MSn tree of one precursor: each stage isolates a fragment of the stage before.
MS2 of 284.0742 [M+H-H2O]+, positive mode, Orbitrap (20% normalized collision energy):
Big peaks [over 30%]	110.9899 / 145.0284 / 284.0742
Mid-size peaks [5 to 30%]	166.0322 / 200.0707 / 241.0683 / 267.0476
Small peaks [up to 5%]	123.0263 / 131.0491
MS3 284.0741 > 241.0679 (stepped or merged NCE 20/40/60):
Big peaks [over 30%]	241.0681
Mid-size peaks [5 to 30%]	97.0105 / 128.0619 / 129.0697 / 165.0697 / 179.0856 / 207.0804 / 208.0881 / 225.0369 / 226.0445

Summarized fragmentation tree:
C16H14NO2S+ -(CHNO)-> C15H13OS+
formula: C16H15NO3S
smiles: CC(O)(CNC(=O)c1cc2ccccc2o1)c1cccs1
